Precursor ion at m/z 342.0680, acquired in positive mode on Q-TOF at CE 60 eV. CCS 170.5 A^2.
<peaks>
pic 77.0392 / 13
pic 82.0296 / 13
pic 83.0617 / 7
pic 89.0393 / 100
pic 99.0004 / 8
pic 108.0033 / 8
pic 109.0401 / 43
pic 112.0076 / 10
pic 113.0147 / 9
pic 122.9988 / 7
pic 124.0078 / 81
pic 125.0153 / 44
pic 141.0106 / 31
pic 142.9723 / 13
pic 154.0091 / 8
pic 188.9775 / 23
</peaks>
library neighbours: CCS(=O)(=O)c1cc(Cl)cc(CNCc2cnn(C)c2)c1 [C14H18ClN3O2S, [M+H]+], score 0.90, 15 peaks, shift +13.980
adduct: [M+H]+
neutral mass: 341.0601
candidate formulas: C14H16ClN3O3S (+1.9 ppm), C17H9F6N (-9.4 ppm), C10H18Cl2N5O2P (+9.4 ppm); 108 CHNOPSFCl formulas within 10 ppm
formula: C14H16ClN3O3S
fragments: 188.9775 C7H6ClO2S+; 142.9723 C6H4ClS+; 125.0153 C7H6Cl+; 113.0147 C6H6Cl+; 109.0401 C5H5N2O+; 89.0393 C7H5+; 83.0617 C4H7N2+; 77.0392 C6H5+
rdbe: 8
smiles: CCS(=O)(=O)c1cc(Cl)cc(CNC(=O)c2cnn(C)c2)c1
